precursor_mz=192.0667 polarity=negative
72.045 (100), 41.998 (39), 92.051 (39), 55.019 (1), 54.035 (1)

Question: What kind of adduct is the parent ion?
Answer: [M-H]-
Question: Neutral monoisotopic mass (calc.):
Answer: 193.0739
Question: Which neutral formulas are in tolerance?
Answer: C10H11NO3 (+0.4 ppm), C8H13F2NS (+1.6 ppm), C5H12ClN5O (+4.9 ppm)
Question: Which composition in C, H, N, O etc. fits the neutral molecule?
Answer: C10H11NO3
Question: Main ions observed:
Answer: 92.051 C6H6N-; 72.045 C3H6NO-; 41.998 CNO-
Question: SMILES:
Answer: CCC(=O)Nc1cccc(C(=O)O)c1
Question: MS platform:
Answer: Orbitrap ID-X
Question: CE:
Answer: NCE 60%
